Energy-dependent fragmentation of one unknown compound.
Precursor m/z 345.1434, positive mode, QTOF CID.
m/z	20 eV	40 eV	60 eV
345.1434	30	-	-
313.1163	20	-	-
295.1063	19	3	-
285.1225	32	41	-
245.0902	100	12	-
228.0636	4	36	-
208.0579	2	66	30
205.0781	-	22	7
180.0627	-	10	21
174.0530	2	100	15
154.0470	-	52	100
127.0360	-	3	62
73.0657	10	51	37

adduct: [M+H]+
fragments: 313.1163 C15H16F3N2O2+, 295.1063 C15H14F3N2O+, 285.1225 C16H17N2O3+, 245.0902 C11H12F3N2O+, 228.0636 C11H9F3NO+, 174.0530 C8H7F3N+, 73.0657 C4H9O+
formula: C16H19F3N2O3
name: 2-methoxy-2-methyl-N-{2-oxo-1-[2-(trifluoromethyl)phenyl]pyrrolidin-3-yl}propanamide
smiles: COC(C)(C)C(=O)NC1CCN(c2ccccc2C(F)(F)F)C1=O
